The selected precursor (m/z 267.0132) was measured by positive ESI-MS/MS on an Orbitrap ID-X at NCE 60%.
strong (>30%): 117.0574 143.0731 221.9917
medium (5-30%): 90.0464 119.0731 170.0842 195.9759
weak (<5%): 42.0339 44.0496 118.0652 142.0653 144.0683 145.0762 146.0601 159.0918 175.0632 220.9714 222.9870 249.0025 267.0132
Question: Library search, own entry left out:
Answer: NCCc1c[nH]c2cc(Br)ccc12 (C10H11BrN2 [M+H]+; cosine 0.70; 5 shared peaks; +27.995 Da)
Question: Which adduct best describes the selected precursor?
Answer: [M+H]+
Question: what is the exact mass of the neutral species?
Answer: 266.0055
Question: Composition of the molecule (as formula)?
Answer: C11H11BrN2O
Question: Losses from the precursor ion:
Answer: H2O (water) to 249.0025; CH3NO (formamide (or NH3 + CO)) to 221.9917
Question: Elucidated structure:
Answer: C1(C)=NC(C)C(=O)Nc2cc(Br)ccc21
